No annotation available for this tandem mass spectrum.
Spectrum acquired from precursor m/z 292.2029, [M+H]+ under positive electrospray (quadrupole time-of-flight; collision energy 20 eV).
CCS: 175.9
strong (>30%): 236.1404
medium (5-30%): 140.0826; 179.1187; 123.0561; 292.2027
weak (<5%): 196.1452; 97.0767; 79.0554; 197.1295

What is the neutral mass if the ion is [M+H]+? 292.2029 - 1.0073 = 291.1956 Da.
9 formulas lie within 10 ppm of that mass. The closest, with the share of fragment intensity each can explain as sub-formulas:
C9H25N9S +0.9 ppm, 74%
C16H25N3O2 +3.3 ppm, 100%
C11H26ClN7 +6.2 ppm, 82%
C9H22FN9O +8.5 ppm, 94%
Since C16H25N3O2 explains more fragment intensity than any rival, it was chosen (+3.3 ppm, RDBE 6).
Fragment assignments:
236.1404 C12H18N3O2+, loss of butene (C4H8)
196.1452 C10H18N3O+, loss of C6H8O
179.1187 C10H15N2O+, loss of C6H11NO
140.0826 C6H10N3O+, loss of C10H16O
123.0561 C6H7N2O+, loss of C10H19NO
Substructures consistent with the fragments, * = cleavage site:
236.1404 *n1nc(C)c(C(=O)NC2C=CC(CO)C2)c1C
196.1452 *NC(=O)c1c(C)nn(C(C)(C)C)c1C
179.1187 *C(=O)c1c(C)nn(C(C)(C)C)c1C
140.0826 *NC(=O)c1c(C)nn(*)c1C
The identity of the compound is Cc1nn(C(C)(C)C)c(C)c1C(=O)NC1C=CC(CO)C1, formula C16H25N3O2.
